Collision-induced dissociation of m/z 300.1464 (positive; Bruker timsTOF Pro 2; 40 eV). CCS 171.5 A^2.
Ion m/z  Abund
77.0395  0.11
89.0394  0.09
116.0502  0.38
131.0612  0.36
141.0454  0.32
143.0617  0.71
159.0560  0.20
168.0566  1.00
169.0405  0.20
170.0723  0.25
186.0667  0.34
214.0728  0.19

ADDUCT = [M+H]+
FORMULA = C15H17N5O2
SMILES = CC(C)C(O)Cn1cnc2c(nnn2-c2ccccc2)c1=O
